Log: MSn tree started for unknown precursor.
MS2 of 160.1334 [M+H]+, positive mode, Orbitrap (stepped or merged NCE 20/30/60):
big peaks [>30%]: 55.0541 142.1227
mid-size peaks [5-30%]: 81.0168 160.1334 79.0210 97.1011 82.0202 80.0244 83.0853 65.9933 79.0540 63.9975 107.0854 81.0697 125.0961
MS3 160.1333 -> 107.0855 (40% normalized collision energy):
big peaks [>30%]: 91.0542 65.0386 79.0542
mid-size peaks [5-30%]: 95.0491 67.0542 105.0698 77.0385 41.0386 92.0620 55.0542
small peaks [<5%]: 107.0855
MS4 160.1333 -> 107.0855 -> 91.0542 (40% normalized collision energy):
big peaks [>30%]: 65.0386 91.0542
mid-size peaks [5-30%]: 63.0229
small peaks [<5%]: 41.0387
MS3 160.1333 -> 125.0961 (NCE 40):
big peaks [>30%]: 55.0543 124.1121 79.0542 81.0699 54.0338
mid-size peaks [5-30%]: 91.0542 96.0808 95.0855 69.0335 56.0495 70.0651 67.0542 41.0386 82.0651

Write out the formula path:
C8H18NO2+ -(H7NO2)-> C8H11+ -(CH4)-> C7H7+
C8H18NO2+ -(H5NO)-> C8H13O+
Suggest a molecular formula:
C8H17NO2
Superclass/class:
Fatty Acyls / Fatty acids and conjugates
Tentative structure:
C(=O)(O)CCCCCCCN
What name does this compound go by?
8-Aminooctanoic acid
